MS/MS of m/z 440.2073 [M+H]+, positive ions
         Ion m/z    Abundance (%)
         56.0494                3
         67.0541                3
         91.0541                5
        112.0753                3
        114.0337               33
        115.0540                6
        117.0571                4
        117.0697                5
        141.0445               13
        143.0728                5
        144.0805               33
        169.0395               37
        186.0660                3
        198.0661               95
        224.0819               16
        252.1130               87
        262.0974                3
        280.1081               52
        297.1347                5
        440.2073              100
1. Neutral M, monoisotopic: 439.2008
2. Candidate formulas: C12H28F3N7O7 (-0.5 ppm), C26H25N5O2 (-1.8 ppm), C13H32F3N7O2S2 (-2.5 ppm); 63 CHNOPSFCl formulas within 5 ppm
3. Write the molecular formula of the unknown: C26H25N5O2
4. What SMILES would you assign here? O=C(NCCc1c[nH]c2ccccc12)C1CCN(c2ncnc3c2oc2ccccc23)CC1
5. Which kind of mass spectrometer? Orbitrap ID-X, MSn scans merged into one pseudo-MS2
6. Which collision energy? stepped or merged NCE 20/40/45/60
